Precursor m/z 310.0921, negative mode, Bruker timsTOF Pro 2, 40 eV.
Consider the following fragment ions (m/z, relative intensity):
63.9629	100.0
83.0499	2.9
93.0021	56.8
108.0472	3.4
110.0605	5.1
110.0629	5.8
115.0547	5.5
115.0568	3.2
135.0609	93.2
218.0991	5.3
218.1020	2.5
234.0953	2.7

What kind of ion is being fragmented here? [M-H]-
Parent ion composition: C15H17FNO3S-
Propose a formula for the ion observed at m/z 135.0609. C9H8F-
Precursor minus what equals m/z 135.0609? C6H9NO3S
What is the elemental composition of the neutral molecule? C15H18FNO3S
Substructures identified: amide, benzene ring, aryl fluoride
Identify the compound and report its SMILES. c1c(F)cccc1C1(C(=O)NC2CCS(=O)(=O)C2C)CC1
